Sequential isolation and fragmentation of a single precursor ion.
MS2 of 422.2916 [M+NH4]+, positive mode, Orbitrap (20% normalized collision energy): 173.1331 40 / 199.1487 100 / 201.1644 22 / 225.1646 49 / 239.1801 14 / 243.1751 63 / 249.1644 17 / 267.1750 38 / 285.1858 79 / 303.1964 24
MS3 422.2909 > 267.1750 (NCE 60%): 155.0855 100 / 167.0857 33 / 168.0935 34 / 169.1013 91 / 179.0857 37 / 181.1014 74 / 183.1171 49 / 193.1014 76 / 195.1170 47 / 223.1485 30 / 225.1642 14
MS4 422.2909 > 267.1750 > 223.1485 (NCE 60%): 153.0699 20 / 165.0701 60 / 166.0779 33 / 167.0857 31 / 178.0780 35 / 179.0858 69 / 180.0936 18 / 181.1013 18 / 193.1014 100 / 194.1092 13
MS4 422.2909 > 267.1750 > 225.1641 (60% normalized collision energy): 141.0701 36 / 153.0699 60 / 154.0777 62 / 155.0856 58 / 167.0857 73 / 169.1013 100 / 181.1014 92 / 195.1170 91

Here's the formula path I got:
C24H40NO5+ -(C5H17NO4)-> C19H23O+ -(C2H4O)-> C17H19+
C24H40NO5+ -(C5H17NO4)-> C19H23O+ -(C2H2O)-> C17H21+
Elemental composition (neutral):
C24H36O5
Q: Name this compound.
lovastatin
Q: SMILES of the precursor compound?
CCC(C)C(=O)OC1CC(C)C=C2C=CC(C)C(CCC3CC(O)CC(=O)O3)C21
Reported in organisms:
Aspergillus terreus, Monascus ruber, Monascus purpureus, Monascus pilosus and 1 more
